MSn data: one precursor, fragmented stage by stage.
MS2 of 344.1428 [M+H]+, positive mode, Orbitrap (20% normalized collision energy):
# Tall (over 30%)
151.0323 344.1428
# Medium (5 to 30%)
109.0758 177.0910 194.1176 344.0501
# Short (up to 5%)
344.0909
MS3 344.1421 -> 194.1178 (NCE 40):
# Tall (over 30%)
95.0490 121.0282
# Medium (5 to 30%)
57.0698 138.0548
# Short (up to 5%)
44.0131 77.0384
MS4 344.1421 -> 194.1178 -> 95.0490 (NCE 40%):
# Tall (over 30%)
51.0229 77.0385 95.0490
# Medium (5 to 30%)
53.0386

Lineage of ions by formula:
C18H22N3O2S+ -(C7H6N2S)-> C11H16NO2+ -(C5H9NO)-> C6H7O+
1. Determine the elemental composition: C18H21N3O2S
2. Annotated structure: CC(C)COc1ccc(C(=O)NC(=S)NCc2cccnc2)cc1
3. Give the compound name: N-(4-isobutoxybenzoyl)-N'-(3-pyridinylmethyl)thiourea
